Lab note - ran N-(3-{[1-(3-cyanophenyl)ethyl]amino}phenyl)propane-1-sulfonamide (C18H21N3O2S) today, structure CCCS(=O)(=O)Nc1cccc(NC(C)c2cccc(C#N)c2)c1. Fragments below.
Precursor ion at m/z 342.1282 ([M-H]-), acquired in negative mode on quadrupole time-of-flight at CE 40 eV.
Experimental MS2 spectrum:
strong (>30%): 106.0540 [C6H6N2-] 212.0629
medium (5-30%): 121.0403 169.0075 [C6H5N2O2S-] 234.1037 [C15H12N3-]
weak (<5%): 105.0454 [C6H5N2-] 197.0441 236.1201 [C15H14N3-]
Ion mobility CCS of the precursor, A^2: 186.7
